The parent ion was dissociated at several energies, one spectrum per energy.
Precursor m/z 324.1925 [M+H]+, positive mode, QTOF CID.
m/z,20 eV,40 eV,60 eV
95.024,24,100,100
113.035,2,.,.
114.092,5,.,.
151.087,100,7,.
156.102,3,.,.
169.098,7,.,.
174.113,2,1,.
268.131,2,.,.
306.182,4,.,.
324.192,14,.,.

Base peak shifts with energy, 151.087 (C8H11N2O+) first, then 95.024 (C4H3N2O+) at the top of the ramp.
1. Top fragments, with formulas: 151.087 C8H11N2O+; 95.024 C4H3N2O+
2. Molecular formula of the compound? C16H25N3O4
3. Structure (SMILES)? CC(C)(C)n1cc(C(=O)N(CCC(=O)O)C2CCOCC2)cn1
